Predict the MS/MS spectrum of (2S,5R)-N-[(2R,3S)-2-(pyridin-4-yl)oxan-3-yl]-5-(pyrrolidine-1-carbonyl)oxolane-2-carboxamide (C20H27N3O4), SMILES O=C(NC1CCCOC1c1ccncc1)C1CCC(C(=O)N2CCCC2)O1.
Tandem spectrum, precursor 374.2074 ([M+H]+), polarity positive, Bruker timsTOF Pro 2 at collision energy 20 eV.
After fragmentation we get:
134.0609,22
162.0921,999
168.1027,146
196.0976,99
213.1241,319
374.2083,330
